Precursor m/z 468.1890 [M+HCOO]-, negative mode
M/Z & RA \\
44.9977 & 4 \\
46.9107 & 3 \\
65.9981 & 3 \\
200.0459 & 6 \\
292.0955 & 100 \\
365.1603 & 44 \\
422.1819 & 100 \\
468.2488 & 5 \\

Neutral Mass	423.1907
Candidate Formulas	C22H25N5O4 (+0.3 ppm), C12H31F2N7O3S2 (+2.4 ppm), C17H34ClN5OS2 (+3.5 ppm); 57 CHNOPSFCl formulas within 5 ppm
Formula	C22H25N5O4
Smiles	CNC(=O)Nc1cc(Oc2cncc(C)c2)c(-c2ccc(OCC(C)(C)O)nc2)cn1
Instrument	Orbitrap ID-X
Collision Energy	stepped or merged NCE 15/20/60
